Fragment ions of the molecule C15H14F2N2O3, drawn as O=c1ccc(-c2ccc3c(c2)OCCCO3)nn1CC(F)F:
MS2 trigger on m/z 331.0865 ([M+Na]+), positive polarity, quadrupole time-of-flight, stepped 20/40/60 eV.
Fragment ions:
<MZ>109.075 269.090 289.090 289.099 291.074 331.086</MZ>
<ab>3 35 6 38 3 100</ab>
CCS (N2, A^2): 188.5
